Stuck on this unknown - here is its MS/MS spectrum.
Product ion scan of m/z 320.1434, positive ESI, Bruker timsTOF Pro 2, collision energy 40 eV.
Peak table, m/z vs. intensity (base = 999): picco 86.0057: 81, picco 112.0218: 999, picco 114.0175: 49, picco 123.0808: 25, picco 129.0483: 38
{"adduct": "[M+H]+", "neutral_mass": "319.1354", "precursor_ion": "C16H22N3O2S+", "formula": "C16H21N3O2S", "rdbe": "8", "groups": "urea; benzene ring; thiazole", "smiles": "Cc1cc(C)cc(OCCNC(=O)NC(C)c2nccs2)c1"}
